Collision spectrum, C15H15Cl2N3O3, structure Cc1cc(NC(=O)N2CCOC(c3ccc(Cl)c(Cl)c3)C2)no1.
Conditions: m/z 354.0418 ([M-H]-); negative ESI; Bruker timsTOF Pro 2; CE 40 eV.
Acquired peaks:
m/z 82.0306 (I=8)
m/z 84.0453 (I=10)
m/z 97.0411 (I=13)
m/z 144.9617 (I=14)
m/z 173.9650 (I=7)
m/z 186.9722 (I=65)
m/z 200.0037 (I=100)
m/z 230.0157 (I=19)
Collision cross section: 186.8
